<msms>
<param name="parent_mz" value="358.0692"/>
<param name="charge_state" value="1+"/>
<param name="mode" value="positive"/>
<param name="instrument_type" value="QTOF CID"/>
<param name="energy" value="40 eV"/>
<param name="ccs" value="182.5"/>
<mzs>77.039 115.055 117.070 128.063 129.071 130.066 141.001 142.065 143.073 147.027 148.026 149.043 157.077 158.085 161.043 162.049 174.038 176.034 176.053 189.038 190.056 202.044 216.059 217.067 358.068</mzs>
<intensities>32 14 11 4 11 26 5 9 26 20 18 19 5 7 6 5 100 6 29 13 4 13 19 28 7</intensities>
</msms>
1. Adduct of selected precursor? [M+H]+
2. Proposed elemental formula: C17H15N3O2S2
3. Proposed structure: c1cccc(C2(c3nnc(NS(=O)(=O)c4ccccc4)s3)CC2)c1
